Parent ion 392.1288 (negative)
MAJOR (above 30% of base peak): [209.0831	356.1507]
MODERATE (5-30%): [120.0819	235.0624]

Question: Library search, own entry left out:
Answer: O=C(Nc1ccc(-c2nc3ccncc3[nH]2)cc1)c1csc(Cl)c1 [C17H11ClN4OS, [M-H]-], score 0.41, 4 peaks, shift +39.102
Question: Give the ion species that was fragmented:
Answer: [M+Cl]-
Question: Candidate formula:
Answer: C21H19N5O
Question: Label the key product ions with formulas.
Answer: 356.1507 C21H18N5O-, 235.0624 C13H7N4O-, 209.0831 C12H9N4-, 120.0819 C8H10N-
Question: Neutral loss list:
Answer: ClH (hydrogen chloride) to 356.1507
Question: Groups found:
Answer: urea; benzene ring; pyridine; imidazole
Question: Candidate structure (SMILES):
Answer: Cc1ccc(NC(=O)Nc2c(-c3ccncc3)nc3ccccn23)cc1C
Question: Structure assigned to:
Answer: 1-(3,4-DIMETHYLPHENYL)-3-[2-(PYRIDIN-4-YL)IMIDAZO[1,2-A]PYRIDIN-3-YL]UREA
Question: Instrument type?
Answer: Orbitrap ID-X, MSn scans merged into one pseudo-MS2
Question: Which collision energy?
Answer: stepped or merged NCE 15/20/40/60
